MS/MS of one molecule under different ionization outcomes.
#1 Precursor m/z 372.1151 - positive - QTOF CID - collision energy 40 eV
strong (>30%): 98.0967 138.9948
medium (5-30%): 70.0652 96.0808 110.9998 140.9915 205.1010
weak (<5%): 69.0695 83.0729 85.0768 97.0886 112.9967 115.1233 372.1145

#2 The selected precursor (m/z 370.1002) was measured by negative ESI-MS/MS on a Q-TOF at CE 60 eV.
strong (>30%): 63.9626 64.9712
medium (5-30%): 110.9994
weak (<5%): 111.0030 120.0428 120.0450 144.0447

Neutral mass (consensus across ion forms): 371.1078 from 372.1151 as [M+H]+, 371.1075 from 370.1002 as [M-H]-
formula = C16H22ClN3O3S
fragments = from the [M+H]+ precursor, 138.9948 C7H4ClO+, 110.9998 C6H4Cl+, 98.0967 C6H12N+, 96.0808 C6H10N+, 70.0652 C4H8N+
name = 1-(3-chlorobenzoyl)-N-(1-methylpiperidin-4-yl)azetidine-3-sulfonamide
smiles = CN1CCC(NS(=O)(=O)C2CN(C(=O)c3cccc(Cl)c3)C2)CC1
